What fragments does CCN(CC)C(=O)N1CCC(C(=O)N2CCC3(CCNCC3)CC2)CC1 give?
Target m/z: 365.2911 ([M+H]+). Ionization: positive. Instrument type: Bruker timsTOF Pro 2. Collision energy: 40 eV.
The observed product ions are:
(72.045,2%) [C3H6NO+]
(100.076,13%) [C5H10NO+]
(110.060,3%) [C6H8NO+]
(138.128,21%) [C9H16N+]
(155.155,18%) [C9H19N2+]
(181.134,66%) [C10H17N2O+]
(248.212,6%) [C15H26N3+]
(249.197,95%) [C15H25N2O+]
(292.203,100%) [C16H26N3O2+]
